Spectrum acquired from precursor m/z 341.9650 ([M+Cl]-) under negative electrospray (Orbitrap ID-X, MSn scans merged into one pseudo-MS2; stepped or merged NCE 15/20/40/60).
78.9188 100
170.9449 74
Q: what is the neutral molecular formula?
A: C12H10BrN3O2
Q: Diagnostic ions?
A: 78.9188 = bromide
Q: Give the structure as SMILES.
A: CNc1oc(COc2ccc(Br)cc2)nc1C#N
